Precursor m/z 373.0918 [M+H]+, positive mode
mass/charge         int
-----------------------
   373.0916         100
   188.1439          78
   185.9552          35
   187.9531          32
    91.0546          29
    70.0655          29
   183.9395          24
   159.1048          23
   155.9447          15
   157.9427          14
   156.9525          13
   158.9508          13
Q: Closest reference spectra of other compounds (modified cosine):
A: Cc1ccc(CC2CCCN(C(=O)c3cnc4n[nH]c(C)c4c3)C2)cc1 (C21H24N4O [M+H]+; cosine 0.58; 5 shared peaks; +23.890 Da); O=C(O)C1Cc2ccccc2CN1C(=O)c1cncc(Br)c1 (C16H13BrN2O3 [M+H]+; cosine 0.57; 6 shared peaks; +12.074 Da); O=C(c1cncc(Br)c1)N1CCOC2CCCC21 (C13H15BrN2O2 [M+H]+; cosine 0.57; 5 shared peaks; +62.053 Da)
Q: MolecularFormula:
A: C19H21BrN2O
Q: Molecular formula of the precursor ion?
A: C19H22BrN2O+
Q: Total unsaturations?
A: 10
Q: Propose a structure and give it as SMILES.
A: CCC(c1ccccc1)C1CCCN1C(=O)c1cncc(Br)c1
Q: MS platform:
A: Bruker timsTOF Pro 2
Q: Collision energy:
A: stepped 20/40/60 eV
Q: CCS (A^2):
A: 178.6
